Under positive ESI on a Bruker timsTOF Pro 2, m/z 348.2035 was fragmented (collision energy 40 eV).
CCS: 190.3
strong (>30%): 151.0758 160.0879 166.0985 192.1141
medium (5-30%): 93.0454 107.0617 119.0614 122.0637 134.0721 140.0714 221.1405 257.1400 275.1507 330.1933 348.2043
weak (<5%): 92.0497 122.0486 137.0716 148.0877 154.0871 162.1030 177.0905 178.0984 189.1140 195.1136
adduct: [M+H]+
formula: C17H25N5O3
name: 1-{1-[2-(methoxymethyl)-6-methylpyrimidin-4-yl]azetidin-3-yl}-N,N-dimethyl-5-oxopyrrolidine-3-carboxamide
smiles: C1C(=O)N(C2CN(c3cc(C)nc(COC)n3)C2)CC1C(=O)N(C)C
